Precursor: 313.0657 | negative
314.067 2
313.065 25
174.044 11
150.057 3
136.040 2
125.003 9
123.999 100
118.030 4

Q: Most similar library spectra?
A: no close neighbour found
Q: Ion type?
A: [M-H]-
Q: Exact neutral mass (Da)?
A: 314.0725
Q: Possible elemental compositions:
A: C16H14N2O3S (+1.5 ppm), C13H15FN2O4S (-2.2 ppm), C13H21ClF2S2 (-3.7 ppm), C10H16ClF5O3 (+6.9 ppm), C18H12F2O3 (-7.9 ppm); 66 CHNOPSFCl formulas within 10 ppm
Q: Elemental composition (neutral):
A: C16H14N2O3S
Q: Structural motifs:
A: phenol; methoxy; thioether; benzene ring
Q: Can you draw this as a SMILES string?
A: COc1ccccc1-c1nnc(CSc2ccccc2O)o1
Q: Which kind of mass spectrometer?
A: Bruker timsTOF Pro 2
Q: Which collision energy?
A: 20 eV
Q: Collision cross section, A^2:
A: 169.5
